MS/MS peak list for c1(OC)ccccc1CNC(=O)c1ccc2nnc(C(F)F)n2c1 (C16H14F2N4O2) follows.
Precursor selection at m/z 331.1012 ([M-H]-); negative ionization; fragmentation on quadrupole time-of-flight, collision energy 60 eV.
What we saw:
74.0041 162
76.0198 89
91.0306 31
100.0193 155 C7H2N-
118.0415 108 C6H4N3-
148.0316 999 C7H3FN3-
168.0385 79 C7H4F2N3-
